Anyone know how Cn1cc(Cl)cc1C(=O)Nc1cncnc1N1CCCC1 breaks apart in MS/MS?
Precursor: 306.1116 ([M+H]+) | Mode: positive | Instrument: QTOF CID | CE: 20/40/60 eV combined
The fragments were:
Product m/z | 95.0242 | 109.0635 | 114.0108 | 116.0264 | 121.0512 | 122.0352 | 135.0668 | 137.0464 | 142.0058 | 149.0461 | 191.0932 | 235.0388 | 306.1124
int | 0.04 | 0.02 | 0.03 | 0.02 | 0.03 | 0.06 | 0.04 | 0.08 | 0.11 | 0.30 | 0.78 | 0.02 | 1.00
CCS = 173.6
